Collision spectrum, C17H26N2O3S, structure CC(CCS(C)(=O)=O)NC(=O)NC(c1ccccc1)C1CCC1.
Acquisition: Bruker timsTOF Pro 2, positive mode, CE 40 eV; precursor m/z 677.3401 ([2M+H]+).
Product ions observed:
DOMINANT (over 30%) at m/z 152.075.
INTERMEDIATE (5 to 30%) at m/z 145.103	135.049.
